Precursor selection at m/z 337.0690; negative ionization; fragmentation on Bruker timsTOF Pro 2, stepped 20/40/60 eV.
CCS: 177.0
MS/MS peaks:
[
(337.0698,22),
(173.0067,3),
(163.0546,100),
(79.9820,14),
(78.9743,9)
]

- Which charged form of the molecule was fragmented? [M-H]-
- What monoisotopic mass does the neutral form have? 338.0759
- How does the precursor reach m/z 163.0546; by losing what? C10H6OS
- Anyone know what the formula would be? C15H18N2O3S2
- What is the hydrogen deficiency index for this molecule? 8
- Structure, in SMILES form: NS(=O)(=O)C1CCCN(C(=O)Cc2csc3ccccc23)C1
